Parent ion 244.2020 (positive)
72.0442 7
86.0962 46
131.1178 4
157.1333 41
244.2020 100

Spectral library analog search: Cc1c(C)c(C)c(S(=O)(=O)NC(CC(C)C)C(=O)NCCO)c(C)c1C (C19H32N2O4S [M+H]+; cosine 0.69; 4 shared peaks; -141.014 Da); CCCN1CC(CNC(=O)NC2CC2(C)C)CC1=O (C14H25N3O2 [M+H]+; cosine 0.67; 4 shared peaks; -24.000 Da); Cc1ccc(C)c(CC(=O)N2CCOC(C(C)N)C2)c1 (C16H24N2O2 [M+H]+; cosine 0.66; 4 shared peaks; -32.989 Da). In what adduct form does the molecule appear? [M+H]+. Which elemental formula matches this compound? C12H25N3O2. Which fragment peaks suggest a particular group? 86.0962 = leucine/isoleucine immonium. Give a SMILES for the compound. CCC(C)C(N)C(=O)NCCN1CCOCC1. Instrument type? Orbitrap ID-X. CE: NCE 20%.
